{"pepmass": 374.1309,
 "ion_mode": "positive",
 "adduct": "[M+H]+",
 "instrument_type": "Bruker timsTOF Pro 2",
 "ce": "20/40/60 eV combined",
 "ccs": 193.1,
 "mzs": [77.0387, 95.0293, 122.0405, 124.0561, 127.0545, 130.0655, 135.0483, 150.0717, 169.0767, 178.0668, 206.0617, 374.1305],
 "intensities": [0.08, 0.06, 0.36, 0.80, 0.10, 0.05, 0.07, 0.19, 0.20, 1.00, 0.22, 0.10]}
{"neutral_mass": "373.1227", "candidate_formulas": "C17H19F4N3S (+0.1 ppm), C22H16FN3O2 (+2.6 ppm), C12H22F3N5OS2 (+4.9 ppm); 103 CHNOPSFCl formulas within 10 ppm", "formula": "C22H16FN3O2", "fragments": "178.0668 C10H9FNO+; 124.0561 C7H7FN+; 122.0405 C7H5FN+", "smiles": "c1(F)ccccc1N1CC(c2nc(-c3ccc4ccccc4c3)no2)CC1=O", "name": "1-(2-fluorophenyl)-4-[3-(naphthalen-2-yl)-1,2,4-oxadiazol-5-yl]pyrrolidin-2-one"}
